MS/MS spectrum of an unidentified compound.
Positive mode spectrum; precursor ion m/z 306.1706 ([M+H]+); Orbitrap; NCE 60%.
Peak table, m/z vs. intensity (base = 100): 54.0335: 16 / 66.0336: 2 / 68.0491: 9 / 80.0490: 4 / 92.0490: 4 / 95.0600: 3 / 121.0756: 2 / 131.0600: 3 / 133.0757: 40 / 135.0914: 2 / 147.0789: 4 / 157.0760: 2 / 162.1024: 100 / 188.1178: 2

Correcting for [M+H]+, the parent compound comes out at 306.1706 - 1.0073 = 305.1633 Da.
There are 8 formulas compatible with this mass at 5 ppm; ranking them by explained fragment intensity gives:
C18H19N5 -2.4 ppm, 100%
C10H23N7O2S -0.2 ppm, 22%
C17H23NO4 +2.0 ppm, 18%
C15H25F2NOS +2.7 ppm, 18%
Discriminating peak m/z 188.1178: C18H19N5 explains as C11H14N3+; C10H23N7O2S has no candidate.
Fragments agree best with C18H19N5, which has 12 rings plus double bonds and a -2.4 ppm error.
Interpretation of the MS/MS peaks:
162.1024 C9H12N3+, loss of C9H8N2
147.0789 C8H9N3+, loss of C10H11N2
133.0757 C8H9N2+, loss of C10H11N3
95.0600 C5H7N2+, loss of C13H13N3
54.0335 C3H4N+, loss of C15H16N4
The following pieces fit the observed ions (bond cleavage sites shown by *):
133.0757 *c1cc(C)nc(C2CC2)n1
95.0600 *c1cc(C)nc(*)n1
54.0335 *C1CN(*)C1
Hence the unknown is Cc1cc(N2CC(n3cnc4ccccc43)C2)nc(C2CC2)n1, corresponding to C18H19N5.
